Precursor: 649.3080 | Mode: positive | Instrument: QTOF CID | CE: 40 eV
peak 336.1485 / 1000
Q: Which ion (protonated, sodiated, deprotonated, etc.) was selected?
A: [2M+Na]+
Q: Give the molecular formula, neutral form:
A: C18H20FN3O
Q: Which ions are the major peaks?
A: 336.1485 C18H20FN3NaO+
